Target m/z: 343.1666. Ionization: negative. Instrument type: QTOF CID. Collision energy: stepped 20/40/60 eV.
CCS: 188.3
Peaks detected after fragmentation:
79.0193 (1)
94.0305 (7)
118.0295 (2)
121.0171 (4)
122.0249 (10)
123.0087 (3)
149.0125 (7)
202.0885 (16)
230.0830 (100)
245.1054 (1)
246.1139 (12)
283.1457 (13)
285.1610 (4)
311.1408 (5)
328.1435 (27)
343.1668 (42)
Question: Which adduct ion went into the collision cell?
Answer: [M-H]-
Question: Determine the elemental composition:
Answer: C19H24N2O4
Question: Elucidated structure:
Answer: COc1ccc(NC(=O)C2C3CCCC32)cc1OCC(=O)NC1CC1
Question: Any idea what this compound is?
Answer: N-{3-[(cyclopropylcarbamoyl)methoxy]-4-methoxyphenyl}bicyclo[3.1.0]hexane-6-carboxamide
